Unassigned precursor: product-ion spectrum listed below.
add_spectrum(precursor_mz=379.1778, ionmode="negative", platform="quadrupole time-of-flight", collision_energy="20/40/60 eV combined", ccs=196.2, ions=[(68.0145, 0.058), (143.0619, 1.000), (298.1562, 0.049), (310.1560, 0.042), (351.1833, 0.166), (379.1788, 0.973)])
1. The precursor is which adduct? [M-H]-
2. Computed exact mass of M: 380.1848
3. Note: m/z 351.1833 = C20H23N4O2-
4. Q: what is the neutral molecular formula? C21H24N4O3
5. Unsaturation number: 12
6. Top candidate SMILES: O=C(CCc1cnoc1)NC1CC(Cn2ccnc2-c2ccccc2)CC1O
7. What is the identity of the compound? rac-N-[(1R,2R)-2-hydroxy-4-[(2-phenyl-1H-imidazol-1-yl)methyl]cyclopentyl]-3-(1,2-oxazol-4-yl)propanamide
